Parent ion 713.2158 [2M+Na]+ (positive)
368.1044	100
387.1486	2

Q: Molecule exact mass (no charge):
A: 345.1147
Q: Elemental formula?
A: C17H19N3O3S
Q: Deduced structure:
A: S(C)(=O)(=O)NCC(=O)Nc1ccc(N2CCc3ccccc32)cc1
Q: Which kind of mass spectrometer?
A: Bruker timsTOF Pro 2
Q: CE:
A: 20/40/60 eV combined
Q: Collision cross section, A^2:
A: 260.0
